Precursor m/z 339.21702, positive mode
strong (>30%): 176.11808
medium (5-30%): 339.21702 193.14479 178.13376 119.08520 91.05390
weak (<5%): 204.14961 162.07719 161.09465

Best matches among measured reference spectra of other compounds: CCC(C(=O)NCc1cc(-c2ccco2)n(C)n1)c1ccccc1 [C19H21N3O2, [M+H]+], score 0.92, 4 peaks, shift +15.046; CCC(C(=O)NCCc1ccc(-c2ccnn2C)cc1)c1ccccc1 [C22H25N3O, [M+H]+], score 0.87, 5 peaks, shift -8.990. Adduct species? [M+H]+. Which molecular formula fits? C20H26N4O. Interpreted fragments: 193.14479 C10H17N4+, 178.13376 C10H16N3+, 176.11808 C10H14N3+, 119.08520 C9H11+, 91.05390 C7H7+. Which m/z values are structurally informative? 91.05390 = benzyl/tropylium. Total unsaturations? 10. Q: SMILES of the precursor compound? c1(N(C)C)ncc2c(n1)CCC(NC(=O)C(CC)c1ccccc1)C2. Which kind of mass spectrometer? Orbitrap ID-X. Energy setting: 45% (normalized).
